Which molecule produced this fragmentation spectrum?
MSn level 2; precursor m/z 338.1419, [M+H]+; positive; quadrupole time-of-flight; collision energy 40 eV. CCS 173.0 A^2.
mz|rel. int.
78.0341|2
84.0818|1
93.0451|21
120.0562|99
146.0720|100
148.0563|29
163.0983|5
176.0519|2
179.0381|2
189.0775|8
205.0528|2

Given [M+H]+, one obtains M = 338.1419 - 1.0073 = 337.1346 Da.
A 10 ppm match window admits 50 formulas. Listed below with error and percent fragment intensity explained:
C15H17F2N5O2 -1.2 ppm, 100%
C18H16FN5O +2.2 ppm, 100%
C13H19N7O2S +7.5 ppm, 100%
Fragment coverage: C18H16FN5O equals C15H17F2N5O2. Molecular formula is C18H16FN5O (+2.2 ppm, RDBE 13).
Fragment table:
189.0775 C9H9N4O+, loss of C9H8FN
163.0983 C8H11N4+, loss of C10H6FNO
148.0563 C9H7FN+, loss of C9H10N4O
120.0562 C6H6N3+, loss of C12H11FN2O
Each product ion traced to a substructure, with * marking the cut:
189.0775 *C(=O)NC(C)c1nnc2ccccn12
163.0983 *NC(C)c1nnc2ccccn12
148.0563 *Cc1c[nH]c2cc(F)ccc12
120.0562 *c1nnc2ccccn12
Everything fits c1cc(F)cc2[nH]cc(CC(=O)NC(C)c3nnc4ccccn34)c12, a C18H16FN5O molecule.
